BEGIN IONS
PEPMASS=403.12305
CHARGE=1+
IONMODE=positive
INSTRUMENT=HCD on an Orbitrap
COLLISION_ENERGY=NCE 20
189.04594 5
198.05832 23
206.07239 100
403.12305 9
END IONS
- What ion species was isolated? [M+H]+
- What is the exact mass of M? 402.1162
- Identify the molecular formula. C19H19FN4O3S
- Main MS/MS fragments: 206.07239 C10H9FN3O+; 198.05832 C9H12NO2S+; 189.04594 C10H6FN2O+
- Structure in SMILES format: CNS(=O)(=O)c1cccc(C(C)NC(=O)c2cn[nH]c2-c2ccccc2F)c1
